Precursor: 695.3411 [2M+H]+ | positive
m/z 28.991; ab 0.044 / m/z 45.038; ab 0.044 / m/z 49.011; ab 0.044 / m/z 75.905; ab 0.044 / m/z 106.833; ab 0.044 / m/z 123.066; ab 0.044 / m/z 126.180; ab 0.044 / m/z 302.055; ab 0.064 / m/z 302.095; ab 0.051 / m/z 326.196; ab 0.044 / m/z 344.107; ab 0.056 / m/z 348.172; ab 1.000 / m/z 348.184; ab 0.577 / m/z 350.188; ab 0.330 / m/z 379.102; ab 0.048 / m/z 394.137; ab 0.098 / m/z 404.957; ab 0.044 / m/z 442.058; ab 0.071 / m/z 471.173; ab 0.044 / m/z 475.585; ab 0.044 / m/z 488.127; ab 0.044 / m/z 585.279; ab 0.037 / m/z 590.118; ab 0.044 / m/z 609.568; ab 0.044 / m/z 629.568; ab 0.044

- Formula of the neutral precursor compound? C18H25N3O2S
- SMILES: Cc1ccc(C(C)(C)C)cc1S(=O)(=O)Cc1nnc(C)n1C1CC1
- Instrument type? Bruker timsTOF Pro 2
- Which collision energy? 20/40/60 eV combined
- CCS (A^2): 252.4
